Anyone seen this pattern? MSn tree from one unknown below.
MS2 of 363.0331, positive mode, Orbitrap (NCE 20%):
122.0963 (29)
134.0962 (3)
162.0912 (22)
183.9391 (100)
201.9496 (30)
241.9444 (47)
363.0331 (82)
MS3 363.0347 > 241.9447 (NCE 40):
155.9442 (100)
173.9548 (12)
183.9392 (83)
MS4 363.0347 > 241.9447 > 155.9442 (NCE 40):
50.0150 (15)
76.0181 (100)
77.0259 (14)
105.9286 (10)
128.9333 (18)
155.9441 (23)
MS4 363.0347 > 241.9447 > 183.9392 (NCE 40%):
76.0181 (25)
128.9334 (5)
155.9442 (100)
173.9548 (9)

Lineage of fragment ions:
C16H16BrN2O3+ -(C8H11N)-> C8H5BrNO3+ -(C3H2O3)-> C5H3BrN+
C16H16BrN2O3+ -(C8H11N)-> C8H5BrNO3+ -(C2H2O2)-> C6H3BrNO+
{"adduct": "[M+H]+", "formula": "C16H15BrN2O3", "smiles": "Cc1cccc(N(C)C(=O)COC(=O)c2cncc(Br)c2)c1", "name": "[methyl(3-methylphenyl)carbamoyl]methyl 5-bromopyridine-3-carboxylate"}
